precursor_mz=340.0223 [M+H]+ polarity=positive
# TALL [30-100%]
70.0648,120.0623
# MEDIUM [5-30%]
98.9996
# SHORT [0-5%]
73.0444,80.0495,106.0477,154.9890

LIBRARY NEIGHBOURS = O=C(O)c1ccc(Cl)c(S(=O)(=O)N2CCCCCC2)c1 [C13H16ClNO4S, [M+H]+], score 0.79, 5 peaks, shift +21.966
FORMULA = C12H12ClF2NO4S
SMILES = O=C(O)c1cc(Cl)cc(S(=O)(=O)N(CC(F)F)C2CC2)c1
INSTRUMENT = Bruker timsTOF Pro 2
COLLISION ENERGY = stepped 20/40/60 eV
CCS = 165.7
